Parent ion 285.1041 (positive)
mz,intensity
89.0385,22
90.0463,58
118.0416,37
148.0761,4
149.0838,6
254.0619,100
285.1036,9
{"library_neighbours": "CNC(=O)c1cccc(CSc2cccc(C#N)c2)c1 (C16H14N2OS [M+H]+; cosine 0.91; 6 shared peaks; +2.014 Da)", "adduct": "[M+H]+", "formula": "C16H13FN2O2", "smiles": "CNC(=O)c1cccc(COc2cccc(F)c2C#N)c1", "instrument": "Bruker timsTOF Pro 2", "collision_energy": "stepped 20/40/60 eV", "ccs": "158.2"}
